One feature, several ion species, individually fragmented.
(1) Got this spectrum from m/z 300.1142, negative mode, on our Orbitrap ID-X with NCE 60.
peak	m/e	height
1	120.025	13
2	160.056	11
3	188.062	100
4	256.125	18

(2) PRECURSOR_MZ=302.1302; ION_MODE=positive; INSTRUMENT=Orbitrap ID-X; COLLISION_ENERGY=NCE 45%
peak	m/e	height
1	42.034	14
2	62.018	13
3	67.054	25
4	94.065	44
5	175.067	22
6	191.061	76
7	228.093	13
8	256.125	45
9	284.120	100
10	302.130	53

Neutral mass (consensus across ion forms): 301.1215 from 300.1142 as [M-H]-, 301.1229 from 302.1302 as [M+H]+
Determine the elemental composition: C16H16FN3O2. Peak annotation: from the [M+H]+ precursor, 284.120 C16H15FN3O+, 256.125 C15H15FN3+, 175.067 C10H8FN2+, 94.065 C6H8N+, 67.054 C5H7+. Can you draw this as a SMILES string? O=C(O)C1CCCN(c2ccc(-c3ccc(F)cc3)nn2)C1.
